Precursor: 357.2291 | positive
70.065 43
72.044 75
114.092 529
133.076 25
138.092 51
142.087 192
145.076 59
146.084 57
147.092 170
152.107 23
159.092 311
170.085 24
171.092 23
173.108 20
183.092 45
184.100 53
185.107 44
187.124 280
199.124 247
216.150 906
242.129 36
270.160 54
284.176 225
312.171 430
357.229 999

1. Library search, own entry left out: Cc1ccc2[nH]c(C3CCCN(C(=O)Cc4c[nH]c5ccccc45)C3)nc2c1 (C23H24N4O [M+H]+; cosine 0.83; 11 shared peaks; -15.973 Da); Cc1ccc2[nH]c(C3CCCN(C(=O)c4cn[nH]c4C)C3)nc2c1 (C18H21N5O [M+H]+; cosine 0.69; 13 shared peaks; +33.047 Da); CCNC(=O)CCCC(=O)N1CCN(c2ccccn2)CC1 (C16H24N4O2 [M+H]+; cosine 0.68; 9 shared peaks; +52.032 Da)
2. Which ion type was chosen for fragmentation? [M+H]+
3. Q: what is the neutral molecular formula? C20H28N4O2
4. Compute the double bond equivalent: 9
5. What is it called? N-ethyl-5-[3-(5-methyl-1H-1,3-benzodiazol-2-yl)piperidin-1-yl]-5-oxopentanamide
6. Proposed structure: CCNC(=O)CCCC(=O)N1CCCC(c2nc3ccc(C)cc3[nH]2)C1
7. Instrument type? Bruker timsTOF Pro 2
8. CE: stepped 20/40/60 eV
9. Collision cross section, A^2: 183.6
